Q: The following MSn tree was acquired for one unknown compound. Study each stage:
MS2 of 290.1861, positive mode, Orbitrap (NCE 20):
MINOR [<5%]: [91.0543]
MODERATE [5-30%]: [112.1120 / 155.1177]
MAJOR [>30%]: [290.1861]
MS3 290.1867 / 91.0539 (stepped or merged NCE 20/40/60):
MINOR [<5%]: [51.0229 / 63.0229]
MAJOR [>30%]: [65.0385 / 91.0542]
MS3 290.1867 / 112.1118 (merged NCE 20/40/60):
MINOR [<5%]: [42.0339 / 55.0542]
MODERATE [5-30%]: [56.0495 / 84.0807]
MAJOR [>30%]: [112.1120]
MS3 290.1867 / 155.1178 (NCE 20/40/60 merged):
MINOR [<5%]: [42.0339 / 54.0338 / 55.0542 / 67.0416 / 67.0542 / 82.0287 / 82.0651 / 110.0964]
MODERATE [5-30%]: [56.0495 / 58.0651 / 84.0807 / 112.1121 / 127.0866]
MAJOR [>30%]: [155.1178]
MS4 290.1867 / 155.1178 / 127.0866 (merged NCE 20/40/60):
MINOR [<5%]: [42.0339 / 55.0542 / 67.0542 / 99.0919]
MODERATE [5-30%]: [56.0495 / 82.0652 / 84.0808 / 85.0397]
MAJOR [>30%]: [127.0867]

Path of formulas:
C16H24N3O2+, minus C9H17N3O2 gives C7H7+
C16H24N3O2+, minus C9H10N2O2 gives C7H14N+
C16H24N3O2+, minus C8H9NO gives C8H15N2O+, minus C2H4 gives C6H11N2O+
{"adduct": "[M+H]+", "formula": "C16H23N3O2", "smiles": "CCN1CCCC1CNC(=O)C(=O)NCc1ccccc1"}
